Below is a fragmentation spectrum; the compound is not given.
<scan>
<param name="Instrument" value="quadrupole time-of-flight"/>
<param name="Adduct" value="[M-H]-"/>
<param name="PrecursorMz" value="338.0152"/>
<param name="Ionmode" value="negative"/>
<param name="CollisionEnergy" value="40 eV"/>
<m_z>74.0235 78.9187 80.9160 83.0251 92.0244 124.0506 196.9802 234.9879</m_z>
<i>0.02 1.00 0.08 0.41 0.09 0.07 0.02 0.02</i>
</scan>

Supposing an [M-H]- ion, M works out to 338.0152 + 1.0073 = 339.0225 Da.
Allowing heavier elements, C13H14BrN3O3 fits at +1.8 ppm (RDBE 8).
Explaining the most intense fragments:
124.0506 C5H6N3O-, loss of C8H7BrO2
92.0244 C4H2N3-, loss of C9H11BrO3
83.0251 C3H3N2O-, loss of C10H10BrNO2
78.9187 Br-, loss of C13H13N3O3; bromide
Fragmentation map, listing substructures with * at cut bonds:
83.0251 *c1nonc1C
Match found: C13H14BrN3O3 / Cc1nonc1CN(CC(=O)O)Cc1cccc(Br)c1
